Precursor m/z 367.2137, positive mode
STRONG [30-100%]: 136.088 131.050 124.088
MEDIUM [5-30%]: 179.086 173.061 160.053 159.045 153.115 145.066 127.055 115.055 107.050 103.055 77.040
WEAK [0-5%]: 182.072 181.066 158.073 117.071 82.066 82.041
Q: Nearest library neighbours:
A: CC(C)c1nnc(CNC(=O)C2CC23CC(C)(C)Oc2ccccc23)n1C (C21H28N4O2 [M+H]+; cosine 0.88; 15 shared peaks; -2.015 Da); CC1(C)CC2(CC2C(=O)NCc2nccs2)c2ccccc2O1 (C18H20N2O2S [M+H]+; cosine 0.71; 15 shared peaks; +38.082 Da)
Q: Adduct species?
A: [M+H]+
Q: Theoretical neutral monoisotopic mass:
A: 366.2056
Q: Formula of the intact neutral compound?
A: C21H26N4O2
Q: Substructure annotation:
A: amide; benzene ring
Q: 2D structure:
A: CC1(C)CC2(CC2C(=O)NCc2nnc3n2CCCC3)c2ccccc2O1
Q: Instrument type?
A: Bruker timsTOF Pro 2
Q: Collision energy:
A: 60 eV
Q: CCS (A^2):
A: 194.5
